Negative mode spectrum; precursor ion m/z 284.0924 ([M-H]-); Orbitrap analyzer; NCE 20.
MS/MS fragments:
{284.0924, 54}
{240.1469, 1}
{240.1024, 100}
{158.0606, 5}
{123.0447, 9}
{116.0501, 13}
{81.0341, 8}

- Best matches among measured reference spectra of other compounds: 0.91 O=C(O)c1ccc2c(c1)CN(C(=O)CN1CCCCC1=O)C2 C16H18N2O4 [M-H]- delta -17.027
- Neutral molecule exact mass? 285.1001
- what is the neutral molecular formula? C16H15NO4
- Calc. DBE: 10
- Elucidated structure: Cc1ccc(C(=O)N2CC(CC(=O)O)c3ccccc32)o1
